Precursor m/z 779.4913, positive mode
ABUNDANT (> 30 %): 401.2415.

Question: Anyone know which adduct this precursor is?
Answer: [2M+Na]+
Question: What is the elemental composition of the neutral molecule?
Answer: C21H34N2O4
Question: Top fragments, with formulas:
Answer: 401.2415 C21H34N2NaO4+
Question: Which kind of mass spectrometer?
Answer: Bruker timsTOF Pro 2
Question: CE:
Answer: 40 eV
Question: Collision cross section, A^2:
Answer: 274.4
